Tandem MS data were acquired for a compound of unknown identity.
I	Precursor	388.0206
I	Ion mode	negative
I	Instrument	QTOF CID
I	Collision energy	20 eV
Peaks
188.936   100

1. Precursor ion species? [M-H]-
2. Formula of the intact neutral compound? C15H17BrFNO5
3. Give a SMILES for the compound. c1(Br)ccc(OCC(=O)N(CC(=O)O)C2CCOCC2)c(F)c1
